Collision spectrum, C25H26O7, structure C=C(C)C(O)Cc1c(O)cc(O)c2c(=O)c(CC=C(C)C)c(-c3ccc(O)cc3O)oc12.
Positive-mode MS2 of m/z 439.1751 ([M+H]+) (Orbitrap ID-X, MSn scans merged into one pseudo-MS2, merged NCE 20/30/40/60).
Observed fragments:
mz,intensity,formula
241.0497,30,C14H9O4+
253.0496,5,C15H9O4+
267.0652,4,C16H11O4+
295.0967,6,C18H15O4+
311.0553,38,C17H11O6+
323.0551,7,C18H11O6+
323.0918,4,C19H15O5+
347.0913,3,C21H15O5+
365.1019,100,C21H17O6+
367.1177,4,C21H19O6+
421.1648,7,C25H25O6+
439.1754,56,C25H27O7+
